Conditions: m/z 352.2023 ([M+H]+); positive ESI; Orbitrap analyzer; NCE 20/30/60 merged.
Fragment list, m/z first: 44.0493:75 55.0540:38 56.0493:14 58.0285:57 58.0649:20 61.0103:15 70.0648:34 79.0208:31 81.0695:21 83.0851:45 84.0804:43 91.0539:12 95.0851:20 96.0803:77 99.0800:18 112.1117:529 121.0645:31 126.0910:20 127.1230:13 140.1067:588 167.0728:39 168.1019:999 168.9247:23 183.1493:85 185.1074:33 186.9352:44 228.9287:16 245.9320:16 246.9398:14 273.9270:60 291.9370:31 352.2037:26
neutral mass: 351.1947
precursor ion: C21H26N3O2+
fragments: 168.1019 C9H14NO2+; 140.1067 C8H14NO+; 112.1117 C7H14N+; 96.0803 C6H10N+; 44.0493 C2H6N+
formula: C21H25N3O2
rdbe: 11
groups: amide; lactam; benzene ring; pyridine
smiles: c1ccnc(C(NC(=O)CN2CCCCCCC2=O)c2ccccc2)c1
